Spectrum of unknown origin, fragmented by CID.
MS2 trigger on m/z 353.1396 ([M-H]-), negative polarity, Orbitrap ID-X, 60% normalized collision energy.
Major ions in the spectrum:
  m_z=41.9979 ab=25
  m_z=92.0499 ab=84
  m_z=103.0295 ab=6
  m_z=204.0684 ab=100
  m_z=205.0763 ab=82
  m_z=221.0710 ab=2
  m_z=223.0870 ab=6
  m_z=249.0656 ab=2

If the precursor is [M-H]-, then M = 353.1396 + 1.0073 = 354.1469 Da.
Taking C22H18N4O from the 33 candidates at 5 ppm (-3.3 ppm error, RDBE 16).
Interpreting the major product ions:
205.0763 C14H9N2-, loss of C8H8N2O
204.0684 C14H8N2-, loss of C8H9N2O
92.0499 C6H6N-, loss of C16H11N3O
41.9979 CNO-, loss of C21H17N3; cyanate
Which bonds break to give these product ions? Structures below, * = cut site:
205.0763 *c1cc(-c2ccncc2)nc2ccccc12
204.0684 *c1cc(-c2ccncc2)nc2ccccc12
92.0499 *Cc1ccncc1
Match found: C22H18N4O / O=C(NCCc1ccncc1)c1cc(-c2ccncc2)nc2ccccc12
